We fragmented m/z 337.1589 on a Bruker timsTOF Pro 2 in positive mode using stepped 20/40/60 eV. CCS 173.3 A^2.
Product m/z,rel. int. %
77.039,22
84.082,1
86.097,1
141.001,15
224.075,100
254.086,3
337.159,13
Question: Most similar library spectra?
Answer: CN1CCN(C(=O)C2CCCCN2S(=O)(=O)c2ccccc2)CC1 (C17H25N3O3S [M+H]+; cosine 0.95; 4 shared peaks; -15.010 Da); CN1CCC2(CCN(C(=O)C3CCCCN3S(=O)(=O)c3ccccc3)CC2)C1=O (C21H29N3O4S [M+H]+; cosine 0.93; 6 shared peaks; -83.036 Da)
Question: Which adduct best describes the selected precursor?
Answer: [M+H]+
Question: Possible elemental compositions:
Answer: C17H24N2O3S (+2.6 ppm), C14H23ClF2N4O (-3.6 ppm), C15H21FN6S (-4.8 ppm); 50 CHNOPSFCl formulas within 10 ppm
Question: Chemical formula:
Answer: C17H24N2O3S
Question: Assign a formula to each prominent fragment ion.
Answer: 224.075 C11H14NO2S+, 141.001 C6H5O2S+, 77.039 C6H5+
Question: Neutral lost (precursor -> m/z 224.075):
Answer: C6H11NO
Question: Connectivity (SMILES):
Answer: N1(S(=O)(=O)c2ccccc2)CCCCC1C(=O)N1CCCCC1
